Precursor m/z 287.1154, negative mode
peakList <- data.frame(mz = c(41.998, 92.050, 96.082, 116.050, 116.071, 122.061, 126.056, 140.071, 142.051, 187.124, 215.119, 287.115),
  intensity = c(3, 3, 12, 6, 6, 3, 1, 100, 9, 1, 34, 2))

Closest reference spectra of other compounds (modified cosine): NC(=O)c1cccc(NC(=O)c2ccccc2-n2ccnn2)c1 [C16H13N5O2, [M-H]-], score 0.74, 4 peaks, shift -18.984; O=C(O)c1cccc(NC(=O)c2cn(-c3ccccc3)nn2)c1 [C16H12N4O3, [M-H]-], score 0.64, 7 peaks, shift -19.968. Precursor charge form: [M-H]-. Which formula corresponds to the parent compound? C14H16N4O3. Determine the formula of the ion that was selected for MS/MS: C14H15N4O3-. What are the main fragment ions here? 142.051 C6H8NO3-, 116.071 C5H10NO2-. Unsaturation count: 9. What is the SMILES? CC(C)C(NC(=O)c1cn(-c2ccccc2)nn1)C(=O)O. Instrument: Orbitrap ID-X. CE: 20% (normalized).
